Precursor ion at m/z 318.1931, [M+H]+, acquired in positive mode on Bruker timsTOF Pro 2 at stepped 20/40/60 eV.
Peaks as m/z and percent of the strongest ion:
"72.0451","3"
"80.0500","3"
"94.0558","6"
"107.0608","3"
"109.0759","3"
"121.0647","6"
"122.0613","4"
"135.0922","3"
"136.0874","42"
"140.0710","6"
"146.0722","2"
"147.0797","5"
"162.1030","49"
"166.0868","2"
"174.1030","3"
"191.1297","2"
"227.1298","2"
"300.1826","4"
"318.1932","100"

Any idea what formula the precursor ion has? C16H24N5O2+
Key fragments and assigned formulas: 162.1030 C9H12N3+; 140.0710 C7H10NO2+; 136.0874 C7H10N3+
Propose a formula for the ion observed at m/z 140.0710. C7H10NO2+
What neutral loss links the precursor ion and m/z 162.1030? C7H12N2O2
Deduce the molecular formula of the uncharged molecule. C16H23N5O2
Which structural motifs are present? amide, lactam, aniline nitrogen, pyrimidine
What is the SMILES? CCc1cc(N2CC(N3CC(C(=O)N(C)C)CC3=O)C2)ncn1
State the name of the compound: 1-[1-(6-ethylpyrimidin-4-yl)azetidin-3-yl]-N,N-dimethyl-5-oxopyrrolidine-3-carboxamide
